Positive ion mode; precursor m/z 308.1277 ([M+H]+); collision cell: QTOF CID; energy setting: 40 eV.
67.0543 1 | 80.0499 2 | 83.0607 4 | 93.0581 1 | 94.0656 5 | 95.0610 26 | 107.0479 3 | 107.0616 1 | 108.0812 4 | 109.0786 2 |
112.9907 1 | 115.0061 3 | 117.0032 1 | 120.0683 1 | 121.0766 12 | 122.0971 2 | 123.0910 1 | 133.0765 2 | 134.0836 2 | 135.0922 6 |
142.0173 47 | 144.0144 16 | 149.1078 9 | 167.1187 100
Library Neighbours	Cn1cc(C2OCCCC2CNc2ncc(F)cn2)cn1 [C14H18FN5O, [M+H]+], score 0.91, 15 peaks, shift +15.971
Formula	C14H18ClN5O
Fragments	167.1187 C9H15N2O+; 142.0173 C5H5ClN3+; 95.0610 C5H7N2+
Groups	pyrazole; pyrimidine; aryl chloride
Smiles	C1(CNc2ncc(Cl)cn2)CCCOC1c1cnn(C)c1
Name	5-chloro-N-{[(2R,3S)-2-(1-methyl-1H-pyrazol-4-yl)oxan-3-yl]methyl}pyrimidin-2-amine
